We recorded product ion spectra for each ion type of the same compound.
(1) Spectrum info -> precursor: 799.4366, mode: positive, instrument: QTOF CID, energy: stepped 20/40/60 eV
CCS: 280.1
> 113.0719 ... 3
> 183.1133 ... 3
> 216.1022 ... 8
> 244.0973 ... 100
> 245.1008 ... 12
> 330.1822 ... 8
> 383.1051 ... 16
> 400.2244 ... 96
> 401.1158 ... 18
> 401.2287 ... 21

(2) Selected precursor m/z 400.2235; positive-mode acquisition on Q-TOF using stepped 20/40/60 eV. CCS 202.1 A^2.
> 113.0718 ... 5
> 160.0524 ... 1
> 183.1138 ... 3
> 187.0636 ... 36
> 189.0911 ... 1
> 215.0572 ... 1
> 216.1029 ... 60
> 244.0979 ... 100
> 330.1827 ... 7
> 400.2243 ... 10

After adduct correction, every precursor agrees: 399.2147 from 799.4366 as [2M+H]+; 399.2162 from 400.2235 as [M+H]+.
{"formula": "C22H29N3O4", "fragments": "from the [2M+H]+ precursor, 400.2244 C22H30N3O4+, 330.1822 C18H24N3O3+, 244.0973 C14H14NO3+, 216.1022 C13H14NO2+", "smiles": "CCOc1cc2c(c3[nH]c(C(=O)N4CCN(C(=O)C(C)C)CC4)cc13)OC(C)C2"}
